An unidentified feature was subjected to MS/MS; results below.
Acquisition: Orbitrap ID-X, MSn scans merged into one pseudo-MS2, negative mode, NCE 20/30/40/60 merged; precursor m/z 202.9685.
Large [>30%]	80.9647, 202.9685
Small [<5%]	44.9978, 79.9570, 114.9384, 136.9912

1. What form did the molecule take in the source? [M-H]-
2. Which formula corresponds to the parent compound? C3H8O6S2
3. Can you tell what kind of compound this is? Organosulfonic acids and derivatives
4. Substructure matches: sulfonic acid
5. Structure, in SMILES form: O=S(=O)(O)CCCS(=O)(=O)O
6. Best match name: Eprodisate
